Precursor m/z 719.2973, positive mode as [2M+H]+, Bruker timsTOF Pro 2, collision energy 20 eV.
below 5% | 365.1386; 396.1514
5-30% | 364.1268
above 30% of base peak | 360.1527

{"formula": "C19H19F2N3O2"}
